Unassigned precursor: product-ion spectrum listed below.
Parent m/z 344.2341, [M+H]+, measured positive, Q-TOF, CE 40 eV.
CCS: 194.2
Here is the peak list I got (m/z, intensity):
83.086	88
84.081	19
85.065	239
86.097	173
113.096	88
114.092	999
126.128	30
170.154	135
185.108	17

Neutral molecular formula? C20H29N3O2. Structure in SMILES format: CCc1ccc(-c2noc(CN(CC)C3CCOC(C)(C)C3)n2)cc1. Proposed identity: N-ethyl-N-{[3-(4-ethylphenyl)-1,2,4-oxadiazol-5-yl]methyl}-2,2-dimethyloxan-4-amine.
